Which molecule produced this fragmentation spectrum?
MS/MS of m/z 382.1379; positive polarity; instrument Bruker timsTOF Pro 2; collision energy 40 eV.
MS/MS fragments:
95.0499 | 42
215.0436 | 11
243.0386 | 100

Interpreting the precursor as [M+H]+ gives M = 382.1379 - 1.0073, i.e. 381.1306 Da.
Exam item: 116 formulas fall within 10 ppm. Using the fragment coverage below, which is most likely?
C13H16FN9O4 -0.8 ppm, 100%
C18H18F3N3O3 +1.6 ppm, 100%
C16H15N9O3 +2.2 ppm, 100%
The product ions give C18H18F3N3O3 and C16H15N9O3 the same support; formula: C18H18F3N3O3 (+1.6 ppm, RDBE 10).
Can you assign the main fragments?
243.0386 C10H6F3N2O2+, loss of C8H13NO
215.0436 C9H6F3N2O+, loss of C9H13NO2
Parts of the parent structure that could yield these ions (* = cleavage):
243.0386 *C(=O)c1ccc2c(c1)[nH]c(=O)n2CC(F)(F)F
215.0436 *c1ccc2c(c1)[nH]c(=O)n2CC(F)(F)F
Structure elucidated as CCN(Cc1occc1C)C(=O)c1ccc2c(c1)[nH]c(=O)n2CC(F)(F)F; its formula is C18H18F3N3O3.
A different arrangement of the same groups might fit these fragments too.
